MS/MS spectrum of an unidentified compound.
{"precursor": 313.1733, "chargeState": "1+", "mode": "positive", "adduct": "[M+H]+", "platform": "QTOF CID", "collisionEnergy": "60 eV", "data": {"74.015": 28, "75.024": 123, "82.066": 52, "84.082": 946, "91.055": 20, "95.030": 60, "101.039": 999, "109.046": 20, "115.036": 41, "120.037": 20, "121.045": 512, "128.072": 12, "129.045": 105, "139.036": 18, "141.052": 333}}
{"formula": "C16H22F2N2O2", "smiles": "CCOC1CCN(C(=O)NCCc2ccc(F)cc2F)CC1"}
